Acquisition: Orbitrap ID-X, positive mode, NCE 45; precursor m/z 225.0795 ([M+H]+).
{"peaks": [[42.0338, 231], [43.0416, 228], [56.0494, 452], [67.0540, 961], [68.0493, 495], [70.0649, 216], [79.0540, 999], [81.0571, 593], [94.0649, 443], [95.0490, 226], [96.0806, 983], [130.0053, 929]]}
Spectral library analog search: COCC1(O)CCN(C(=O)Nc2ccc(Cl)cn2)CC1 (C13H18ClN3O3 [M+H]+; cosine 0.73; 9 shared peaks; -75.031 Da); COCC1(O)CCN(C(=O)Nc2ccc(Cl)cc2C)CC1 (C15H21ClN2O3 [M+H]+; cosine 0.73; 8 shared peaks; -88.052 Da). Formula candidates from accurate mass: C7H14FN2O3P (-1.7 ppm), C11H13ClN2O (+2.6 ppm), C10H13N2O2P (+3.4 ppm), C9H12N4OS (-4.3 ppm); 8 CHNOPSFCl formulas within 5 ppm. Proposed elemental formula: C11H13ClN2O. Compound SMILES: n1cc(OCC2CC3CC3N2)ccc1Cl. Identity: Ropanicant.
